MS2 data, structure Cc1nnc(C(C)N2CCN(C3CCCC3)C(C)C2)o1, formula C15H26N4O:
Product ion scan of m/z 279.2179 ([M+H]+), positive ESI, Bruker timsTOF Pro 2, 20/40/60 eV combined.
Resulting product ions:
{"mz": [82.0652,84.0811,98.0965,110.0969,111.0926,112.0989,112.1122,127.1234,138.1280,180.1625,195.1861,279.2183],
 "intensity": [3.1,10.3,2.6,4.9,6.7,3.4,8.4,2.7,2.1,18.3,100.0,11.2]}
CCS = 163.4
